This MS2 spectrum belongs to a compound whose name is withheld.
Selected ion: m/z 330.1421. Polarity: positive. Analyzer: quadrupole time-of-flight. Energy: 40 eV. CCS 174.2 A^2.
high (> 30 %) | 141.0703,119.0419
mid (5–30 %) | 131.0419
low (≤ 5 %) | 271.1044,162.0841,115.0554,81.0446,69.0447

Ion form [M+H]+; neutral M computed as 330.1421 - 1.0073 = 329.1348.
Accurate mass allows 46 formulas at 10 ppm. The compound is C18H17F2N3O (+2.6 ppm, 11 rings plus double bonds).
Fragment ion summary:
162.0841 C6H10F2N3+, loss of C12H8O
141.0703 C11H9+, loss of C7H9F2N3O
131.0419 C5H5F2N2+, loss of C13H13NO
119.0419 C4H5F2N2+, loss of C14H13NO
Matched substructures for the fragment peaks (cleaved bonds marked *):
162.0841 *N(C)Cc1nccn1C(F)F
141.0703 *Cc1ccc2ccccc2c1
131.0419 *Cc1nccn1C(F)F
119.0419 *c1nccn1C(F)F
This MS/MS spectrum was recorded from CN(Cc1nccn1C(F)F)C(=O)Cc1ccc2ccccc2c1, which has the formula C18H17F2N3O.
